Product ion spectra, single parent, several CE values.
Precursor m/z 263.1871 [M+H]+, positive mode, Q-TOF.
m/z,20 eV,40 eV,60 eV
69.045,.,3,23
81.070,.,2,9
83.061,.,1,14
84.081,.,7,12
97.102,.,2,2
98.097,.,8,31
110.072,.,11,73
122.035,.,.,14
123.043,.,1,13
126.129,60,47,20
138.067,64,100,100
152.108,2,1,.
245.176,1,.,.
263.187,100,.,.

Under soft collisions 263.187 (C14H23N4O+) leads; under hard collisions 138.067 (C6H8N3O+) leads.
Formula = C14H22N4O
Smiles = Cc1cc(NC(=O)N2CCC3(CCC3)CC2)nn1C
Name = N-(1,5-dimethyl-1H-pyrazol-3-yl)-7-azaspiro[3.5]nonane-7-carboxamide
